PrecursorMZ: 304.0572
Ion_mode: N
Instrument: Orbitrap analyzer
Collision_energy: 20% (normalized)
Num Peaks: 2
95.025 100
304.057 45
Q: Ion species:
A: [M-H]-
Q: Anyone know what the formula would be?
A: C11H13F2N3O3S
Q: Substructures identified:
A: amide, sulfonamide
Q: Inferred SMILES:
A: O=C(NS(=O)(=O)c1cnccn1)C1CCC(F)(F)CC1
